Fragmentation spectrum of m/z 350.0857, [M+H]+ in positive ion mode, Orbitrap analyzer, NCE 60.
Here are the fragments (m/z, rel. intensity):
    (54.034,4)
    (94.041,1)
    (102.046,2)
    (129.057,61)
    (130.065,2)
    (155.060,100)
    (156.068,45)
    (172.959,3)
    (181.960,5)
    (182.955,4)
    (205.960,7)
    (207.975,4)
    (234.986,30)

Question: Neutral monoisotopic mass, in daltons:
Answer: 349.0790
Question: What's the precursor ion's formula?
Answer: C16H21BrN3O+
Question: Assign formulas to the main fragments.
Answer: 234.986 C10H8BrN2+; 205.960 C9H5BrN+; 156.068 C10H8N2+; 155.060 C10H7N2+; 54.034 C3H4N+
Question: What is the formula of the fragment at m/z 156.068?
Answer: C10H8N2+
Question: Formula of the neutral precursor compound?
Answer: C16H20BrN3O
Question: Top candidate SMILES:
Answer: CCC1CN(Cc2cnn(-c3ccc(Br)cc3)c2)CC1O
